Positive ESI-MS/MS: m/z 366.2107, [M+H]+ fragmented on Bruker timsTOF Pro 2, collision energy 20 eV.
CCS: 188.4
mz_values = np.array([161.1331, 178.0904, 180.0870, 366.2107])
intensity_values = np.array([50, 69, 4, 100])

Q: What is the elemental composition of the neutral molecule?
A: C20H31NO3S
Q: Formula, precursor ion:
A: C20H32NO3S+
Q: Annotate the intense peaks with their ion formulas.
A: 178.0904 C7H16NO2S+; 161.1331 C12H17+
Q: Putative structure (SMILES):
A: CCS(=O)(=O)C1CCN(C(=O)C(C)c2cccc(CC(C)C)c2)CC1
